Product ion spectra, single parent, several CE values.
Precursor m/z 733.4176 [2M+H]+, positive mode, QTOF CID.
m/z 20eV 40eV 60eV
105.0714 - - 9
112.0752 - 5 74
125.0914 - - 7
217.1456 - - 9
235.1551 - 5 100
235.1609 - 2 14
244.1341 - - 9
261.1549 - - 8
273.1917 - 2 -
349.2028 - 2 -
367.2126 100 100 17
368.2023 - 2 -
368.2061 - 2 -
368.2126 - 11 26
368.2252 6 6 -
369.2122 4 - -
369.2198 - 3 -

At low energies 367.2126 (C21H27N4O2+) dominates the spectrum; 235.1551 (C12H19N4O+) does so at high energies.
- Fragment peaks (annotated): 367.2126 C21H27N4O2+, 235.1551 C12H19N4O+, 112.0752 C6H10NO+
- Identify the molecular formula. C21H26N4O2
- Assigned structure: O=C(CCc1ccccc1)N1CCC(C(=O)N2CCc3[nH]ncc3C2)CC1
